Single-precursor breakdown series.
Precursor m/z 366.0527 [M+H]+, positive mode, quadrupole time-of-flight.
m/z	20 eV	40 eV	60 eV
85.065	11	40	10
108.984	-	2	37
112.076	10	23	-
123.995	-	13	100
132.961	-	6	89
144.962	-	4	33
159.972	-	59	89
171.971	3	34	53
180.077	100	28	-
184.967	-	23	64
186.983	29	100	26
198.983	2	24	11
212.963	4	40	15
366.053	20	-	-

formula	C15H13Cl2N5O2
name	3-(2,6-dichlorophenyl)-5-{1-[(3-methyloxetan-3-yl)methyl]-1H-1,2,3-triazol-4-yl}-1,2,4-oxadiazole
smiles	CC1(Cn2cc(-c3nc(-c4c(Cl)cccc4Cl)no3)nn2)COC1
